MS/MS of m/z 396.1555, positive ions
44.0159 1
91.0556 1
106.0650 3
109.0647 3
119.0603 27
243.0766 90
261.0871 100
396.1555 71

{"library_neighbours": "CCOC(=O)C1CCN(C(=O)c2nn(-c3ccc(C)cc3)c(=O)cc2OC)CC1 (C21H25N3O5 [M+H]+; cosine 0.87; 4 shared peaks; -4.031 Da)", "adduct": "[M+H]+", "neutral_mass": "395.1481", "formula": "C21H21N3O5", "precursor_ion": "C21H22N3O5+", "fragments": "243.0766 C13H11N2O3+, 109.0647 C7H9O+", "smiles": "COc1cc(NC(=O)c2nn(-c3ccc(C)cc3)c(=O)cc2OC)cc(OC)c1", "instrument": "Orbitrap ID-X", "collision_energy": "NCE 20%"}
